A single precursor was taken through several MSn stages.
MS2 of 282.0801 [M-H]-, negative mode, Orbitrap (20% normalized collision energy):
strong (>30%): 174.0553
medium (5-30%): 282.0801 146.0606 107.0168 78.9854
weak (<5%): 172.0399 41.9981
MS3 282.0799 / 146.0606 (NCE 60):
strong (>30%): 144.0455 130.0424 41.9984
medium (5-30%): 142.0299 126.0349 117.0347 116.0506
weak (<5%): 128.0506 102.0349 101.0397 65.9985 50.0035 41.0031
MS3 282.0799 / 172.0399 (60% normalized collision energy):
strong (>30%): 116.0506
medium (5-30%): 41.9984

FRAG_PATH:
C13H16NO4S-, minus C4H8O3S gives C9H8NO-
- Which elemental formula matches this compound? C13H17NO4S
- Compound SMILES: CC(C(=O)NC1c2ccccc2CC1O)S(C)(=O)=O
